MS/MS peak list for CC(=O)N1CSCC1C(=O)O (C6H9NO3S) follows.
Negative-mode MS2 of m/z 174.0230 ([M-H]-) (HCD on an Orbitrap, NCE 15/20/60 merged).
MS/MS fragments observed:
174.023 8
132.012 2
130.033 3
84.045 100
57.034 18
41.003 7
